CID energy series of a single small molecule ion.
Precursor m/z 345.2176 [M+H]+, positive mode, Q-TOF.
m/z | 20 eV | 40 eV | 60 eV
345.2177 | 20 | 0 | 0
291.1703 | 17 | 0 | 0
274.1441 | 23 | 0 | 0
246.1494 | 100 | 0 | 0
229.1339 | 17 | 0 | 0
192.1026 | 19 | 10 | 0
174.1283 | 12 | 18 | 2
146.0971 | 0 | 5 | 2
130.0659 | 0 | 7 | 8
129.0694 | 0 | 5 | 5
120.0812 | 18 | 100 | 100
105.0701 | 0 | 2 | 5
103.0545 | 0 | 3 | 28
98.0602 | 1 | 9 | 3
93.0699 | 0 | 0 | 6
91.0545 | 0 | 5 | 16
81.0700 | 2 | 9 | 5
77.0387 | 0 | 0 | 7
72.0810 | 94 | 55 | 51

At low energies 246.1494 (C15H20NO2+) dominates the spectrum; 120.0812 (C8H10N+) does so at high energies.
Formula:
C20H28N2O3
SMILES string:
CC(OCC1CC1)C(=O)NC(Cc1ccccc1)C(=O)N1CCCC1
Structure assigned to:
2-(cyclopropylmethoxy)-N-[1-oxo-3-phenyl-1-(pyrrolidin-1-yl)propan-2-yl]propanamide
